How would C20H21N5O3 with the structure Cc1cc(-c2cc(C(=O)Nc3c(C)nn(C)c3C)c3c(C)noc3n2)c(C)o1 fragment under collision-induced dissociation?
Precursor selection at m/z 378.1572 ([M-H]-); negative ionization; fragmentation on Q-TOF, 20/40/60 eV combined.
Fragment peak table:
{"peakList": [[116.0518, 3], [158.0611, 4], [171.0323, 3], [185.0718, 3], [186.0565, 41], [200.0719, 9], [227.0831, 22], [351.1478, 9], [378.1574, 100]]}
CCS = 201.0
